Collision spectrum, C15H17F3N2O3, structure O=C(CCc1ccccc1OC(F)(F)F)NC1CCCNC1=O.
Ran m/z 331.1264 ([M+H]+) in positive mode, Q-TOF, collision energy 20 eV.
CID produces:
70.0653 (30), 115.0870 (999), 189.0528 (121), 217.0478 (28), 285.1213 (71), 313.1172 (236), 331.1275 (297)
CCS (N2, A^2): 166.1
